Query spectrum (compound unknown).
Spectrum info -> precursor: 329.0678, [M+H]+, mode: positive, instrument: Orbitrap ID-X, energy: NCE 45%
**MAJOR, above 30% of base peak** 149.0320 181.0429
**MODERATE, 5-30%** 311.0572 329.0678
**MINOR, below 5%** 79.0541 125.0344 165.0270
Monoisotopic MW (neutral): 328.0606
Precursor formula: C13H12F3N4OS+
Dominant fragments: 311.0572 C13H10F3N4S+; 181.0429 C8H9N2OS+; 149.0320 C5H4F3N2+
Formula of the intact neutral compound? C13H11F3N4OS
Can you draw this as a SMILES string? O=C(Nc1nc2c(s1)CCCC2)c1nccc(C(F)(F)F)n1
